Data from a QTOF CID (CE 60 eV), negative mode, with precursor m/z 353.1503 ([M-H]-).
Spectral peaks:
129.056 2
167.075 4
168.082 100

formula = C20H22N2O4
fragments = 168.082 C12H10N-, 167.075 C12H9N-
smiles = O=C(NCC1(C(=O)O)CCOCC1)c1cc(C2CC2)nc2ccccc12
name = 4-{[(2-cyclopropylquinolin-4-yl)formamido]methyl}oxane-4-carboxylic acid
